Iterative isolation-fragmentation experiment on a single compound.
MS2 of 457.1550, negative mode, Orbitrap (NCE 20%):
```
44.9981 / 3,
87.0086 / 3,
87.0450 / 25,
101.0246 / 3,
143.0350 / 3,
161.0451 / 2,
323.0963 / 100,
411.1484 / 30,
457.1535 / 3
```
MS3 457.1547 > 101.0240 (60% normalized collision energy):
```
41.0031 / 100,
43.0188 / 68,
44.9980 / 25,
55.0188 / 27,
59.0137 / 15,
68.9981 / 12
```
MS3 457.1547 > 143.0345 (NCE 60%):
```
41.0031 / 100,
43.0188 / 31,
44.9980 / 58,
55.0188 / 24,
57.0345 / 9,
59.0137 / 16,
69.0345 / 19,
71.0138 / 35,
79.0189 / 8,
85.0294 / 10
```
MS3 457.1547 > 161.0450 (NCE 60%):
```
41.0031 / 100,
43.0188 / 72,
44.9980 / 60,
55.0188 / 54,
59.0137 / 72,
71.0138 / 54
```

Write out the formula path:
C17H29O14- -(C13H24O11)-> C4H5O3-
C17H29O14- -(C11H22O10)-> C6H7O4-
C17H29O14- -(C11H20O9)-> C6H9O5-
What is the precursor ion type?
[M+HCOO]-
Formula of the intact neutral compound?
C16H28O12
Structure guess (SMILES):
CC(C)C(=O)OCC1OC(OC2OC(CO)C(O)C(O)C2O)C(O)C(O)C1O
